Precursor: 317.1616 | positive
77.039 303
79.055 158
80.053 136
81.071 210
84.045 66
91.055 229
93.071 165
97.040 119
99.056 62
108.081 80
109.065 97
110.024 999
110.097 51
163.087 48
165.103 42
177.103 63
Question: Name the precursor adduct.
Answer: [M+H]+
Question: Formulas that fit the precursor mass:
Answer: C9H20N10OS (+0.3 ppm), C16H20N4O3 (+2.5 ppm), C15H25ClN2O3 (-3.3 ppm); 36 CHNOPSFCl formulas within 10 ppm
Question: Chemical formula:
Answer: C16H20N4O3
Question: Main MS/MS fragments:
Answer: 110.024 C5H4NO2+; 93.071 C7H9+; 91.055 C7H7+; 81.071 C6H9+; 79.055 C6H7+
Question: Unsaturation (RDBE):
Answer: 9
Question: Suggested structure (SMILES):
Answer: o1c(CC)nnc1C12CCCC1CN(C(=O)c1nocc1C)C2
Question: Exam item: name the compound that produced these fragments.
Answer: 2-[(3aR,6aR)-2-(4-methyl-1,2-oxazole-3-carbonyl)-octahydrocyclopenta[c]pyrrol-3a-yl]-5-ethyl-1,3,4-oxadiazole
Question: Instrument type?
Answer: Bruker timsTOF Pro 2
Question: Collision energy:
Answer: 60 eV
Question: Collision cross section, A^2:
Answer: 173.4
